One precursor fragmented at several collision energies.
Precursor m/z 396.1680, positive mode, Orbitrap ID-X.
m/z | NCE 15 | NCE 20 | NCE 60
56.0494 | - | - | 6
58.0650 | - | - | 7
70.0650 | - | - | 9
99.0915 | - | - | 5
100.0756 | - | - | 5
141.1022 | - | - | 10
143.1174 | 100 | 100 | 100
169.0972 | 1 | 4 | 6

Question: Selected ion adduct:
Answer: [M+H]+
Question: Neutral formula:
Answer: C19H26ClN3O4
Question: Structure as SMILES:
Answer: O=C(Nc1cc(Cl)ccc1OCC1CCCO1)N1CCN2CCOCC2C1
